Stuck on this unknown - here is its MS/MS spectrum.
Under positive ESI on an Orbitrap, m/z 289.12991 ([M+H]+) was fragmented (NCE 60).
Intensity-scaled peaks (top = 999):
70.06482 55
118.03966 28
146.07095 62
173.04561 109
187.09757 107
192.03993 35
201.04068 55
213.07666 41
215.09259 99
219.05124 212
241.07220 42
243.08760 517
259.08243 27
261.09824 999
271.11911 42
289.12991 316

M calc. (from [M+H]+): 289.12991 - 1.0073 = 288.1226 Da
16 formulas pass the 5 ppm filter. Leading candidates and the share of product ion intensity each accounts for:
C14H16N4O3 +1.4 ppm, 98%
C14H24O2S2 +3.0 ppm, 88%
C10H20F3N2O2P +4.1 ppm, 92%
C9H17ClN8O +4.3 ppm, 87%
C8H17N8O2P +4.9 ppm, 96%
Formula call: C14H16N4O3 | +1.4 ppm | RDBE 9
Subformula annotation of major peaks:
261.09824 C12H13N4O3+, loss of ethylene (C2H4)
243.08760 C12H11N4O2+, loss of C2H6O
219.05124 C9H7N4O3+, loss of C5H10
215.09259 C11H11N4O+, loss of C3H6O2
187.09757 C10H11N4+, loss of C4H6O3
173.04561 C8H5N4O+, loss of C6H12O2
146.07095 C8H8N3+, loss of C6H9NO3
Candidate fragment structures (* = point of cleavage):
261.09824 *n1cc(C(=O)O)c(=O)c2cnc(N3CCCC3)nc21
243.08760 *C(=O)c1cn(*)c2nc(N3CCCC3)ncc2c1=O
215.09259 *c1cn(*)c2nc(N3CCCC3)ncc2c1=O
The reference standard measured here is piromidic acid, C14H16N4O3, CCn1cc(C(=O)O)c(=O)c2cnc(N3CCCC3)nc21.
